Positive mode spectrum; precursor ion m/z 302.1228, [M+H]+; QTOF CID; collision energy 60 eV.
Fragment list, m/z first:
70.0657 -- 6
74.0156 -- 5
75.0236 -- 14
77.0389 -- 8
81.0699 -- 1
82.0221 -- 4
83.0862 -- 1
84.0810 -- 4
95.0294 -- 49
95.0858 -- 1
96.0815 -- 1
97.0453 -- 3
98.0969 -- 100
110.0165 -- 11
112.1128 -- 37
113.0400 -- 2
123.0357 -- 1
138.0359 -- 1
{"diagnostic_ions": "84.0810 = tetrahydropyridinium (piperidine type), 77.0389 = phenyl", "formula": "C14H20FNO3S", "smiles": "c1(F)ccc(OC)c(S(=O)(=O)N2CC(C)CC(C)C2)c1"}
